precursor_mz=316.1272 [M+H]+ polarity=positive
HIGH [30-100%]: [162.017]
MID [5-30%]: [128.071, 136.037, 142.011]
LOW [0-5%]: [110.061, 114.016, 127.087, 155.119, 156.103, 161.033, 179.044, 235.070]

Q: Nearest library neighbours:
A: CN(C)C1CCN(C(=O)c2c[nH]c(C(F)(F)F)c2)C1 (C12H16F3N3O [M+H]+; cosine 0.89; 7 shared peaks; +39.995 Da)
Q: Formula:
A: C14H16F3N3O2
Q: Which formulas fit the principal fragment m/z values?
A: 162.017 C6H3F3NO+, 155.119 C8H15N2O+, 136.037 C5H5F3N+
Q: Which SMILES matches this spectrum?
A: O=C(NC1CN(C(=O)c2c[nH]c(C(F)(F)F)c2)C1)C1CCC1
Q: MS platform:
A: Bruker timsTOF Pro 2
Q: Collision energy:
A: 40 eV
Q: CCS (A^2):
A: 173.2
